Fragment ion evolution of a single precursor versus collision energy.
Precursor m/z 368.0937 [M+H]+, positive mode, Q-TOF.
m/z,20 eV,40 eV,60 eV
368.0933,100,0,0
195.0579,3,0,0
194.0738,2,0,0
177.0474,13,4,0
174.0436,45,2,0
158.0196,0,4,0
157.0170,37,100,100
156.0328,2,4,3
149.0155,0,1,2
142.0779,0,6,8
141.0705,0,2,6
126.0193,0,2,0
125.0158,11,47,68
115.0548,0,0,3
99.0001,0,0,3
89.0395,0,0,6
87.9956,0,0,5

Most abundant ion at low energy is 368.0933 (C17H20Cl2N3O2+); at high energy it is 157.0170 (C6H6ClN2O+).
{"fragments": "177.0474 C11H10Cl+, 174.0436 C6H9ClN3O+, 157.0170 C6H6ClN2O+, 125.0158 C7H6Cl+", "formula": "C17H19Cl2N3O2", "smiles": "Cc1c(Cl)c(C(=O)NC2(Cc3ccc(Cl)cc3)CCOC2)nn1C"}
